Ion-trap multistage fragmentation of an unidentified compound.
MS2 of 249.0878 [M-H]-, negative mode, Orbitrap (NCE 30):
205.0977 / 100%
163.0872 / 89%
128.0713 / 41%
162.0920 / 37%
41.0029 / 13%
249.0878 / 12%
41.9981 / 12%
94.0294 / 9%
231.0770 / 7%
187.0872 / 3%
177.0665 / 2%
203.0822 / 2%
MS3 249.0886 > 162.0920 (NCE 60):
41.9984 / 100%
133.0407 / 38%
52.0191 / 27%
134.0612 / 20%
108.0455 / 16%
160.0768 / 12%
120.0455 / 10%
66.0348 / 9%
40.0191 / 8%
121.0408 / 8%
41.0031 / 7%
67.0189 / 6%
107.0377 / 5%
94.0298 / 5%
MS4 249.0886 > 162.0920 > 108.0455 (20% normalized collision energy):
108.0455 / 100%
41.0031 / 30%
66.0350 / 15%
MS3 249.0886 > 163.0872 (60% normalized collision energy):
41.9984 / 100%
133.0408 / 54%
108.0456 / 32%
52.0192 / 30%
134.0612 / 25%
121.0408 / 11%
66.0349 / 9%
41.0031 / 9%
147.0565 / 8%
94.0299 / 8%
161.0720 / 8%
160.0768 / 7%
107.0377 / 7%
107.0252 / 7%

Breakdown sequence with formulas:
C12H13N2O4- -(C3H2O3)-> C9H11N2O-
Which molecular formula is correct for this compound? C12H14N2O4
Give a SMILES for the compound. O=C(O)C1CCCCN1C(=O)c1ccc(=O)[nH]c1
